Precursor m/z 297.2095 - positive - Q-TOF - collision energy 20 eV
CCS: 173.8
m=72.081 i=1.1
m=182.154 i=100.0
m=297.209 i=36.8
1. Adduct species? [M+H]+
2. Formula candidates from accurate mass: C12H26F2N4O2 (-0.5 ppm), C13H30FN2O2P (-2.3 ppm), C15H25FN4O (+3.3 ppm), C12H29FN4OS (-8.1 ppm); 11 CHNOPSFCl formulas within 10 ppm
3. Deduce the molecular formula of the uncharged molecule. C15H25FN4O
4. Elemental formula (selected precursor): C15H26FN4O+
5. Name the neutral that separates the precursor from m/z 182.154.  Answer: C4H6FN3
6. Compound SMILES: FCCn1ncnc1CN1CCOC(C2CCCCC2)C1
